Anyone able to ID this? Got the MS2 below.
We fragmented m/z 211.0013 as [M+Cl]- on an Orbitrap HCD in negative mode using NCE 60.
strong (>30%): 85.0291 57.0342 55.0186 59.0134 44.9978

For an [M+Cl]- ion, the uncharged species has mass 211.0013 - 34.9694 = 176.0319 Da.
One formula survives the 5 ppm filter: C6H8O6, -1.1 ppm off, RDBE 3.
Can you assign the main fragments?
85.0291 C4H5O2-, loss of C2H3ClO4
59.0134 C2H3O2-, loss of C4H5ClO4; acetate or sugar cross-ring ion
57.0342 C3H5O-, loss of C3H3ClO5
55.0186 C3H3O-, loss of C3H5ClO5
44.9978 CHO2-, loss of C5H7ClO4
Candidate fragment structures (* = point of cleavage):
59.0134 *C(O)C=O
Which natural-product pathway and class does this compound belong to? Carbohydrates / Saccharides
Answer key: D-Glucurono-3,6-lactone (C6H8O6); SMILES O=CC(O)C1OC(=O)C(O)C1O
